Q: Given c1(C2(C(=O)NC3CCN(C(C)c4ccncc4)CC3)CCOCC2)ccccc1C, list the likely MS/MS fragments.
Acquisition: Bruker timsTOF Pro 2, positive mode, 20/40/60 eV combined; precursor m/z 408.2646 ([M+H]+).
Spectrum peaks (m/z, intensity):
m/e                RelativeIntensity  Ion
105.071            17                 C8H9+
106.067            12                 C7H8N+
119.086            12                 C9H11+
131.086            23                 C10H11+
145.102            13                 C11H13+
157.102            13                 C12H13+
175.112            16                 C12H15O+
408.266            100                C25H34N3O2+
